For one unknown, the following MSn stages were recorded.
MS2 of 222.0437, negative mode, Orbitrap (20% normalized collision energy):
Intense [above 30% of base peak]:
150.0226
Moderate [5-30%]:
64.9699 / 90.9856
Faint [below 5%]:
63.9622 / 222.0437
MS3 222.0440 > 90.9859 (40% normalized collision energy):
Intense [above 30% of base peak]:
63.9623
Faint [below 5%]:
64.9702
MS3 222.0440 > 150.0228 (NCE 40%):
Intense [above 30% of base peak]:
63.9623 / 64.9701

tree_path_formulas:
C7H12NO5S- -(C5H9NO3)-> C2H3O2S-
C7H12NO5S- -(C3H4O2)-> C4H8NO3S-
Determine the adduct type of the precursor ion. [M-H]-
Formula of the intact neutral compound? C7H13NO5S
SMILES: O=C(O)CCS(=O)(=O)N1CCOCC1
